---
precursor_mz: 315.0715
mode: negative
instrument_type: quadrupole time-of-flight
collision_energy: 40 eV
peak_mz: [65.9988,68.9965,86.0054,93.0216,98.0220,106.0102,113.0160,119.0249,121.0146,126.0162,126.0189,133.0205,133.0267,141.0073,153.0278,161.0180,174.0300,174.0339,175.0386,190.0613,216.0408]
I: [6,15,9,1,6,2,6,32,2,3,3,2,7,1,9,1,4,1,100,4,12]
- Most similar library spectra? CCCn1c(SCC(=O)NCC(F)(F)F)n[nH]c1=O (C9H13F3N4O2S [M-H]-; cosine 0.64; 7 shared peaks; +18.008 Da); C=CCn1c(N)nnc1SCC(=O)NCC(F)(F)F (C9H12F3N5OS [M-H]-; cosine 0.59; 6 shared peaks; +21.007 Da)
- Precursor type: [M-H]-
- Formula: C12H11F3N4O3
- Groups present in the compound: amide, methoxy, pyridine, trifluoromethyl
- 2D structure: COc1ccc(-c2noc(CC(=O)NCC(F)(F)F)n2)cn1
